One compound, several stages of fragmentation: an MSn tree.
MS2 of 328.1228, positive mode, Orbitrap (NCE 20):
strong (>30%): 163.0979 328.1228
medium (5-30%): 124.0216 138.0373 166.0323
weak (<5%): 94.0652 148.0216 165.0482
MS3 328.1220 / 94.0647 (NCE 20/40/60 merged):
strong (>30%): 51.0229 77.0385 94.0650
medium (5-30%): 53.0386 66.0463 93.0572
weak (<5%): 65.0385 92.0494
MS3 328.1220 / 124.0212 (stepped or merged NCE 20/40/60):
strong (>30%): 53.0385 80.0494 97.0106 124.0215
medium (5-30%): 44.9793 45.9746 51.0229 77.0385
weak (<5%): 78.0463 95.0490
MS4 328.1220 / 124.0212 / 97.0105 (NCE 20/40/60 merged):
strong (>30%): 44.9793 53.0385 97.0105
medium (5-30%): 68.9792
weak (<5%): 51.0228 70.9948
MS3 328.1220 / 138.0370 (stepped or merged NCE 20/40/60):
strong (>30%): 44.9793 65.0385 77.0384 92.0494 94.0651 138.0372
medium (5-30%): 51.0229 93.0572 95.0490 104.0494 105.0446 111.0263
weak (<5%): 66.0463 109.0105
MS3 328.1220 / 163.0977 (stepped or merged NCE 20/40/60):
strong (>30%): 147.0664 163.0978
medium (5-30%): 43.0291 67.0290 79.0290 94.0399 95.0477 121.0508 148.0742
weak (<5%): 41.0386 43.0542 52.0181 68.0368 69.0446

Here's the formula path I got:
C16H18N5OS+, minus C10H10N4OS gives C6H8N+
C16H18N5OS+, minus C9H10N4O gives C7H8NS+
C16H18N5OS+, minus C8H7NOS gives C8H11N4+
ADDUCT	[M+H]+
FORMULA	C16H17N5OS
SMILES	CC(C)c1nnc2ccc(SCC(=O)Nc3ccccc3)nn12
